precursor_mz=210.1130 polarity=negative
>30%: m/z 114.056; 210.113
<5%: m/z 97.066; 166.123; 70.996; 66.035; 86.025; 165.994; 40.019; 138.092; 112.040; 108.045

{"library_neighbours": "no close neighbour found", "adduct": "[M-H]-", "neutral_mass": "211.1208", "formula": "C11H17NO3", "smiles": "O=C(O)C1CCCN1C(=O)C1CCCC1", "instrument": "Orbitrap ID-X, MSn scans merged into one pseudo-MS2", "collision_energy": "merged NCE 20/30/40/60"}
